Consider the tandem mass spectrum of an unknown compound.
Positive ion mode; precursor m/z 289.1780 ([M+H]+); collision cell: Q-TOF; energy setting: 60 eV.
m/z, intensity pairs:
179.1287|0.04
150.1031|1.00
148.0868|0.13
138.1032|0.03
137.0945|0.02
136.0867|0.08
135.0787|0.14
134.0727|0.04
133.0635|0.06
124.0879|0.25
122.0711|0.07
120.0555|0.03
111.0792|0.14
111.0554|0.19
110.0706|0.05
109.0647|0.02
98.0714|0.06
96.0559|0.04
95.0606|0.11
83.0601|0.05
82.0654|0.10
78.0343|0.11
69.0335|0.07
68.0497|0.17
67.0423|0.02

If [M+H]+ is correct, the neutral compound is 289.1780 - 1.0073 = 288.1707 Da.
The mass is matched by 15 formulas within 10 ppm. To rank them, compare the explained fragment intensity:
C14H20N6O +3.0 ppm, 100%
C11H21FN6O2 -1.0 ppm, 95%
C12H25N4O2P -2.7 ppm, 95%
Assigned: C14H20N6O; ppm error +3.0; rings + double bonds 8.
Interpretation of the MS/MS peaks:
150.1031 C8H12N3+, loss of C6H9N3O
148.0868 C8H10N3+, loss of C6H11N3O
124.0879 C6H10N3+, loss of C8H11N3O
111.0554 C5H7N2O+, loss of C9H14N4
95.0606 C5H7N2+, loss of C9H14N4O
82.0654 C5H8N+, loss of C9H13N5O
68.0497 C4H6N+, loss of C10H15N5O
Fragments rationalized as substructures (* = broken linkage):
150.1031 *C1CCc2nc(CC)nn2C1
148.0868 *C1CCc2nc(CC)nn2C1
111.0554 *c1nnc(C2CC2)o1
Everything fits N-[(5-cyclopropyl-1,3,4-oxadiazol-2-yl)methyl]-2-ethyl-5H,6H,7H,8H-[1,2,4]triazolo[1,5-a]pyridin-6-amine, C14H20N6O, SMILES CCc1nc2n(n1)CC(NCc1nnc(C3CC3)o1)CC2.
